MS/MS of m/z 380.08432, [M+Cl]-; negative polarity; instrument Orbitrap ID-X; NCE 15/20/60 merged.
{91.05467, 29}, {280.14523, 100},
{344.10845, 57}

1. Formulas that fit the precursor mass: C17H19N3O3S (+0.6 ppm), C10H19N9OS2 (-1.4 ppm), C14H17F2N3O5 (+3.7 ppm), C14H26ClF2NS2 (-4.1 ppm), C11H22Cl2FN5O2 (+4.2 ppm); 37 CHNOPSFCl formulas within 5 ppm
2. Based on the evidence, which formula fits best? C17H19N3O3S
3. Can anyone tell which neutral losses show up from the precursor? ClH (hydrogen chloride) to 344.10845
4. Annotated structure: c1ccccc1CC(=O)Nc1cc2c(cc1C)N(C)S(=O)(=O)N2C
